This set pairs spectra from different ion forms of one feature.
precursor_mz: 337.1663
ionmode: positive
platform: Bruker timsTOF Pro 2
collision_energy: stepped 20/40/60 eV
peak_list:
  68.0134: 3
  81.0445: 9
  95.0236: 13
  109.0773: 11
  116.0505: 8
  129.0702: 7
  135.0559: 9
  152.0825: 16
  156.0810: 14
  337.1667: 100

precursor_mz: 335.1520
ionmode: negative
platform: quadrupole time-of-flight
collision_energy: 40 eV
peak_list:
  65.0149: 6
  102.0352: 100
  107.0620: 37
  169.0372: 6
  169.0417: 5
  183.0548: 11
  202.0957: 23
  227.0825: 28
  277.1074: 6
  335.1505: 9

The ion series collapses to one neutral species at 336.1590 from 337.1663 as [M+H]+, 336.1593 from 335.1520 as [M-H]-.
What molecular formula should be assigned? C19H20N4O2. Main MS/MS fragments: from the [M-H]- precursor, 227.0825 C13H11N2O2-; 169.0417 C10H5N2O-; 107.0620 C6H7N2-; 102.0352 C7H4N-; 65.0149 C3HN2-. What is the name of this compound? N-[4-(3-cyanophenyl)oxan-4-yl]-1-cyclopropyl-1H-pyrazole-4-carboxamide. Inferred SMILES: N#Cc1cccc(C2(NC(=O)c3cnn(C4CC4)c3)CCOCC2)c1.
